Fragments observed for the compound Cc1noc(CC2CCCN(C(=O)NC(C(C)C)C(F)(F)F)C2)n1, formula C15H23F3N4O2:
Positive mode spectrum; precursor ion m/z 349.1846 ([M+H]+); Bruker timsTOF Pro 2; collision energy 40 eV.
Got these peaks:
208.1086 (999), 124.0762 (271), 81.0707 (232), 126.0920 (146), 83.0247 (139), 96.0815 (130), 182.1294 (115), 96.0688 (104), 79.0550 (87), 125.0726 (84), 180.1138 (83), 108.0812 (81), 109.0773 (81), 165.1012 (69), 123.0922 (69)
